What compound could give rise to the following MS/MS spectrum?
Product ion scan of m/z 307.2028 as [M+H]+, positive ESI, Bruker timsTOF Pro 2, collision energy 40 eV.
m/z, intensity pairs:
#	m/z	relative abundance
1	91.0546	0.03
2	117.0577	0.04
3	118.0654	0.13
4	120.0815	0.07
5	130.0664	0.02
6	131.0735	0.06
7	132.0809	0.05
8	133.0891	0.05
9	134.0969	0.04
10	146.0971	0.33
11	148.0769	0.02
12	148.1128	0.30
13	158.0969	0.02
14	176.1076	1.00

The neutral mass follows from [M+H]+ as 307.2028 - 1.0073 = 306.1955 Da.
How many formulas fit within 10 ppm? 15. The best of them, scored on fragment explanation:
C17H26N2O3 +3.9 ppm, 96%
C15H23FN6 -4.2 ppm, 52%
C10H23FN8O2 +8.9 ppm, 57%
Formula C17H26N2O3 matches the most product ion signal (+3.9 ppm, 6 rings plus double bonds).
Fragment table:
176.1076 C11H14NO+, loss of C6H13NO2
148.1128 C10H14N+, loss of C7H13NO3
146.0971 C10H12N+, loss of C7H15NO3
120.0815 C8H10N+, loss of C9H17NO3
118.0654 C8H8N+, loss of C9H19NO3
Q: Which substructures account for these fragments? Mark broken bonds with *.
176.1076 *Cc1ccccc1N1CCOCC1
120.0815 *CNCc1ccccc1*
118.0654 *CNCc1ccccc1*
With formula C17H26N2O3, the structure that explains the spectrum is OC1(CNCc2ccccc2N2CCOCC2)CCOCC1.
